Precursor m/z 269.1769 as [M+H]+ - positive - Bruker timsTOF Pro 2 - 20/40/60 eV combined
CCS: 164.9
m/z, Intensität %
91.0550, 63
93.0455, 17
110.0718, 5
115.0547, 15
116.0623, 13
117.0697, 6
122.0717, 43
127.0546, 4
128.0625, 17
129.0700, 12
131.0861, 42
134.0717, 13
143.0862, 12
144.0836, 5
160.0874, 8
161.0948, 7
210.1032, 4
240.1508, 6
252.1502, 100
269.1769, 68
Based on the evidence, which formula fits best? C16H20N4. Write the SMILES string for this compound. Cc1nccnc1N1CC(CN)C(c2ccccc2)C1.
